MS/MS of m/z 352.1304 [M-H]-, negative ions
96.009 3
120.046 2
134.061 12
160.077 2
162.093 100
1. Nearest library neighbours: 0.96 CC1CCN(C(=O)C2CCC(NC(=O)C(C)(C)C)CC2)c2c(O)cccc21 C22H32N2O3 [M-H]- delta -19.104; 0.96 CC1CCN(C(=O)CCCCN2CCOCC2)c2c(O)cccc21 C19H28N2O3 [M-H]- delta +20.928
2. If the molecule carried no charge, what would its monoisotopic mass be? 353.1376
3. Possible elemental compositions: C19H19N3O4 (+0.3 ppm), C11H21ClFN7O3 (-0.5 ppm), C22H18F3N (-4.1 ppm), C13H21F2N3O6 (-6.1 ppm), C16H23N3O4S (-9.2 ppm); 68 CHNOPSFCl formulas within 10 ppm
4. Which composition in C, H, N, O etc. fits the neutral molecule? C19H19N3O4
5. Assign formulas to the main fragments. 162.093 C10H12NO-, 134.061 C8H8NO-
6. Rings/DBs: 12
7. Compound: 3-[3-(furan-2-yl)-1,2,4-oxadiazol-5-yl]-1-(8-hydroxy-4-methyl-1,2,3,4-tetrahydroquinolin-1-yl)propan-1-one
8. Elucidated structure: CC1CCN(C(=O)CCc2nc(-c3ccco3)no2)c2c(O)cccc21
9. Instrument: Bruker timsTOF Pro 2
10. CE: 40 eV
11. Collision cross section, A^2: 189.5
